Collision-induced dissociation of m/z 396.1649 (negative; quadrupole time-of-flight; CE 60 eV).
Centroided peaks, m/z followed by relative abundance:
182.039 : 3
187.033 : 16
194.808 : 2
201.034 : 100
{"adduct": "[M-H]-", "formula": "C18H22F3N5O2", "smiles": "CC(O)CN1CCN(C(=O)Nc2cnn(-c3ccccc3)c2C(F)(F)F)CC1", "name": "4-[(2S)-2-hydroxypropyl]-N-[1-phenyl-5-(trifluoromethyl)-1H-pyrazol-4-yl]piperazine-1-carboxamide"}
